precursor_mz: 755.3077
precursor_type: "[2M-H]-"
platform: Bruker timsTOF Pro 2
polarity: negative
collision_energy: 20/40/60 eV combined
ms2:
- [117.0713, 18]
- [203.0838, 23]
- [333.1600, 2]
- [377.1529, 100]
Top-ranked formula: C22H22N2O4. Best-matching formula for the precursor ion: C44H43N4O8-. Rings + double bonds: 13. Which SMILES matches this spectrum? O=C(O)C1CN(C(=O)c2ccc(N3CCCC3=O)cc2)CC1c1ccccc1.
